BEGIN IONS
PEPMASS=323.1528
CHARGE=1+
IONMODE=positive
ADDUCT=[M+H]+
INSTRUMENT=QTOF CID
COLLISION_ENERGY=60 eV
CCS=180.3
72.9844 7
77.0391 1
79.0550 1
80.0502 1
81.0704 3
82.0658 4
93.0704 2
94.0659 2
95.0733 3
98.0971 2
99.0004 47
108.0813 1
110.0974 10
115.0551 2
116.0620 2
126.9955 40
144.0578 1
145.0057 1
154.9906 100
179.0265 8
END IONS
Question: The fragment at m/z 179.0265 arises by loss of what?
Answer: C7H16N2O
Question: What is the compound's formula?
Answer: C17H23ClN2O2
Question: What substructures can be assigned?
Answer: amide; secondary amine; benzene ring; piperidine; aryl chloride
Question: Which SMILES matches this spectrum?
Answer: CC(C)Oc1ccc(Cl)cc1C(=O)NC1CC12CCNCC2
